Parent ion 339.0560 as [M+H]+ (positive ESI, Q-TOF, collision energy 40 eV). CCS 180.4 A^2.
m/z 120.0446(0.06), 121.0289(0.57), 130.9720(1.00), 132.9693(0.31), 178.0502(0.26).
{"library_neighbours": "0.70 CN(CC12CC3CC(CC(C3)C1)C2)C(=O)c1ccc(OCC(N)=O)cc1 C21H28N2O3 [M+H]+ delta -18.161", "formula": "C15H15ClN2O3S", "fragments": "178.0502 C9H8NO3+, 130.9720 C5H4ClS+, 121.0289 C7H5O2+, 120.0446 C7H6NO+", "smiles": "c1cc(CN(C)C(=O)c2ccc(OCC(N)=O)cc2)sc1Cl"}
